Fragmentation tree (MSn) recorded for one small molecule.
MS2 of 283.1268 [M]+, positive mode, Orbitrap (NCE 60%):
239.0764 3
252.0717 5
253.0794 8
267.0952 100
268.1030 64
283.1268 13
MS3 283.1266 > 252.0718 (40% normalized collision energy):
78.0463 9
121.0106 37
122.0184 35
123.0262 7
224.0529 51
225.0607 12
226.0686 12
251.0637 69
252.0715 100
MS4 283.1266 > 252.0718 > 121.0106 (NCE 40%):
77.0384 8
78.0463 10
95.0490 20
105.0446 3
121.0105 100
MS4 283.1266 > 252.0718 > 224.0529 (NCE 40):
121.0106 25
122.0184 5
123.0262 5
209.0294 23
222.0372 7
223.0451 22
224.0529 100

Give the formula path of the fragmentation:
C17H19N2S+ -(C2H7)-> C15H12N2S+ -(CH2N)-> C14H10NS+
Molecular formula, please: C17H19N2S+
What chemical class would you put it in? Organoheterocyclic compounds > Benzothiazoles
Translate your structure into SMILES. Cc1ccc2c(c1)sc(-c1ccc(N(C)C)cc1)[n+]2C
